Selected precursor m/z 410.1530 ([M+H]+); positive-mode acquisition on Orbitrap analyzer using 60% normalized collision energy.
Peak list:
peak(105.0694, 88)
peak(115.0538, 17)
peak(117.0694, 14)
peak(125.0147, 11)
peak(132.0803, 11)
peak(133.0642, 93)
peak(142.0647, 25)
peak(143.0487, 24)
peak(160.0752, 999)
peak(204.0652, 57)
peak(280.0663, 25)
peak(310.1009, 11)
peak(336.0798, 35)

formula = C22H23N3O3S
smiles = O(C(=O)N1CCc2cccc(C(=O)Nc3nc4ccccc4s3)c2C1)C(C)(C)C
